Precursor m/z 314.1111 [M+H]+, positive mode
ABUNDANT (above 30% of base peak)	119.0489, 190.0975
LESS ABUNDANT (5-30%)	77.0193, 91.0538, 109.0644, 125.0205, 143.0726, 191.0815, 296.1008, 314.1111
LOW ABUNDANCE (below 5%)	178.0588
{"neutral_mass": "313.1038", "candidate_formulas": "C14H14F3N3O2 (0.0 ppm), C17H16FN3S (-3.4 ppm), C17H13F2N3O (+3.7 ppm); 25 CHNOPSFCl formulas within 5 ppm", "formula": "C14H14F3N3O2", "rdbe": "8", "class": "Organoheterocyclic compounds > Azoles > Oxadiazoles", "smiles": "Cc1cccc(-c2nc(CNC(=O)CCC(F)(F)F)no2)c1", "instrument": "Orbitrap ID-X", "collision_energy": "NCE 20/30/60 merged"}
